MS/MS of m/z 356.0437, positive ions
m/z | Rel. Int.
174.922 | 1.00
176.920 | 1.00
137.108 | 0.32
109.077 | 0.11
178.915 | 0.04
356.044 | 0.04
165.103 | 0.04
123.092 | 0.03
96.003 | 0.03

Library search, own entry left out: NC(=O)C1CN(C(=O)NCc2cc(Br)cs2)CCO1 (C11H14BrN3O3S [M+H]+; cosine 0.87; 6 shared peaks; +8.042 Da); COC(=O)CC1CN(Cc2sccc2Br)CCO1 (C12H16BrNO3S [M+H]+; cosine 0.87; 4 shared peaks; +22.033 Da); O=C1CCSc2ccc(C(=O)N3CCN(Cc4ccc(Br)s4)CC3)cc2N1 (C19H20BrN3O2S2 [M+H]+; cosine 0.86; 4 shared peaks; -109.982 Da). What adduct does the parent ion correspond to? [M+H]+. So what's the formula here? C14H18BrN3OS. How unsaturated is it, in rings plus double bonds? 7. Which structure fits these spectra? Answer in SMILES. CCn1nc(C)c(CC(=O)NCc2cc(Br)cs2)c1C. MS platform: Bruker timsTOF Pro 2. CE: 40 eV. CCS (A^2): 178.6.
